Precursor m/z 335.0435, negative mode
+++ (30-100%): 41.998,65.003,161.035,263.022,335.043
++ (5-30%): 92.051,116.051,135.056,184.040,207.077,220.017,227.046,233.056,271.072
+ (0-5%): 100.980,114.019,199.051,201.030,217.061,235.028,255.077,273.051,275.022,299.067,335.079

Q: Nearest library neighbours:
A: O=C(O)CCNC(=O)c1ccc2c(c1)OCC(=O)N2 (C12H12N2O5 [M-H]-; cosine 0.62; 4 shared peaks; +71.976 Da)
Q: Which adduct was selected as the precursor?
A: [M-H]-
Q: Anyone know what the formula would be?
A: C15H13ClN2O5
Q: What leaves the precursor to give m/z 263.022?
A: C3H4O2
Q: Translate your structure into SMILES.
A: O=C(O)CCNC(=O)c1ccc(NC(=O)c2ccc(Cl)o2)cc1
Q: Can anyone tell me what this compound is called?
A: 3-{[4-(5-chlorofuran-2-amido)phenyl]formamido}propanoic acid
Q: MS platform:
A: Orbitrap ID-X, MSn scans merged into one pseudo-MS2
Q: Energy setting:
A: stepped or merged NCE 20/30/40/60
